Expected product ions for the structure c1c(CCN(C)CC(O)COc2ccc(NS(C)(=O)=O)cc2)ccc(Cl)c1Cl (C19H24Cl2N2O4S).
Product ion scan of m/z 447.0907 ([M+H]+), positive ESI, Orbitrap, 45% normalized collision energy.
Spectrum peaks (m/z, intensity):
- Minor: 58.065 [C3H8N+]	164.070 [C9H10NO2+]	214.019 [C10H10Cl2N+]	226.054 [C10H12NO3S+]	244.065 [C12H16Cl2N+]
- Intermediate: 44.049 [C2H6N+]	84.080 [C5H10N+]	102.091 [C5H12NO+]	137.015 [C8H6Cl+]	146.060 [C9H8NO+]	188.003 [C8H8Cl2N+]	202.018 [C9H10Cl2N+]	242.050 [C12H14Cl2N+]	260.060 [C12H16Cl2NO+]
- Dominant: 172.992 [C8H7Cl2+]	216.034 [C10H12Cl2N+]
